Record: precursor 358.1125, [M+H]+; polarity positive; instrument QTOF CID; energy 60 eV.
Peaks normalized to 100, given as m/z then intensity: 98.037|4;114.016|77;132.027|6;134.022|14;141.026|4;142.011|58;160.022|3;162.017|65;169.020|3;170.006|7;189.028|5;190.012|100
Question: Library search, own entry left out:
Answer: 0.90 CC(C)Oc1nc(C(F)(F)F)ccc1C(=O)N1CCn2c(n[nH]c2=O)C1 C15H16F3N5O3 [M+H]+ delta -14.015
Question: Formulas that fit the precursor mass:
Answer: C14H14F3N5O3 (+1.0 ppm), C9H18ClF2N9S (-2.9 ppm), C14H17ClF5N3 (+5.9 ppm); 93 CHNOPSFCl formulas within 10 ppm
Question: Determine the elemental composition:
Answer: C14H14F3N5O3
Question: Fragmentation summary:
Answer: 190.012 C7H3F3NO2+; 162.017 C6H3F3NO+; 134.022 C5H3F3N+
Question: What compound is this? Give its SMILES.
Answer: CCOc1nc(C(F)(F)F)ccc1C(=O)N1CCn2c(n[nH]c2=O)C1
